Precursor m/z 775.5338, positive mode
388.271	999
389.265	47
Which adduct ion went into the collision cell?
[2M+H]+
Determine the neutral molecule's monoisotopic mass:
387.2634
Assigned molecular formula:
C21H33N5O2
What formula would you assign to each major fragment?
388.271 C21H34N5O2+
Which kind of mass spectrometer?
Bruker timsTOF Pro 2
Which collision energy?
20 eV
Collision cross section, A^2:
285.6
